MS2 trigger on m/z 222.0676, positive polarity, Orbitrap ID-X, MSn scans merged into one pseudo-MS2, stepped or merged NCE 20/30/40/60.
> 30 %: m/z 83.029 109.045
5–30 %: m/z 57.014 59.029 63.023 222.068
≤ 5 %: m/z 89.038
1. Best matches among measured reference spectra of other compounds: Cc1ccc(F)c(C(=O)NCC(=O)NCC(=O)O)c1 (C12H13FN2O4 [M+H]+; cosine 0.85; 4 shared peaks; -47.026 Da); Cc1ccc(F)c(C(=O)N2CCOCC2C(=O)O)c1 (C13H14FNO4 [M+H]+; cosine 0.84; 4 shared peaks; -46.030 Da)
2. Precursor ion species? [M+H]+
3. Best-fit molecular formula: C10H8FN3O2
4. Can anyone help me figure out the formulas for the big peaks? 109.045 C7H6F+; 89.038 C7H5+
5. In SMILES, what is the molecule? O=C(O)c1cn(Cc2cccc(F)c2)nn1
